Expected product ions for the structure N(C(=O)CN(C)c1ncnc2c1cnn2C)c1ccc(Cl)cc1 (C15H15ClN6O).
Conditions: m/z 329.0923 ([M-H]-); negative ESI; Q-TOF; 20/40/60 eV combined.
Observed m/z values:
Intense: [187.0502 202.0735 [C9H8N5O-] 329.0932 [C15H14ClN6O-]]
Moderate: [90.0103 132.0446 [C8H6NO-] 133.0520 [C6H5N4-] 162.0781 [C7H8N5-] 176.0941 [C8H10N5-]]
CCS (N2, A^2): 179.2
